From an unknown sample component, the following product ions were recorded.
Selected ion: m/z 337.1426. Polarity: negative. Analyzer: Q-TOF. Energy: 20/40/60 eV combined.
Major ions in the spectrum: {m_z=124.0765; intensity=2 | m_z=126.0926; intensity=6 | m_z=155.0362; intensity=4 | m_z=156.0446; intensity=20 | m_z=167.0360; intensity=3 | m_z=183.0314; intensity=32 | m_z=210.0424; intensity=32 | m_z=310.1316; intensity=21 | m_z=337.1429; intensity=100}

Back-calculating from [M-H]-, 337.1426 + 1.0073 yields a neutral mass of 338.1499 Da.
Mass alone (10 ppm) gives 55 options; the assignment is C17H18N6O2, error +2.2 ppm, RDBE 12.
Diagnostic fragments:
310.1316 C16H16N5O2-, loss of hydrogen cyanide (CHN)
210.0424 C10H4N5O-, loss of C7H13NO
183.0314 C9H3N4O-, loss of C8H14N2O
155.0362 C8H3N4-, loss of C9H14N2O2
126.0926 C7H12NO-, loss of C10H5N5O
Verdict: N#Cc1cccnc1-n1cc(NC(=O)N2CCC3CCC(O)C32)cn1 (formula C17H18N6O2).
